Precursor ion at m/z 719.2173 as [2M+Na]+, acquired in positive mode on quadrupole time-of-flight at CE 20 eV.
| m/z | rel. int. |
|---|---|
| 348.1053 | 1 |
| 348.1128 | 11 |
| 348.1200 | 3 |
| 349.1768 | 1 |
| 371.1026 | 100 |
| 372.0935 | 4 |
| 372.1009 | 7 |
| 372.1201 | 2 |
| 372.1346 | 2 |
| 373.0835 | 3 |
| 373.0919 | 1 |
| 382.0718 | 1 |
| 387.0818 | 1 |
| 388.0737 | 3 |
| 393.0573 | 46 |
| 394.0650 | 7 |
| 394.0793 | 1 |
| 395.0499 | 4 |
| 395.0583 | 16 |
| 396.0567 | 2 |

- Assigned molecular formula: C17H20N2O4S
- formula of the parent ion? C34H40N4NaO8S2+
